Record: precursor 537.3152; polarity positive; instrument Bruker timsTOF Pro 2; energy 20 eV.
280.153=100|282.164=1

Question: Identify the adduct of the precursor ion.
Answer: [2M+Na]+
Question: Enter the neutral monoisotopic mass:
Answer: 257.1627
Question: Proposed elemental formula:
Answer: C13H23NO4
Question: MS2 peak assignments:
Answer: 280.153 C13H23NNaO4+
